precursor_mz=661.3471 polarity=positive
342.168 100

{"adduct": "[2M+Na]+", "formula": "C18H25NO4", "fragments": "342.168 C18H25NNaO4+", "instrument": "Bruker timsTOF Pro 2", "collision_energy": "60 eV", "ccs": "267.1"}
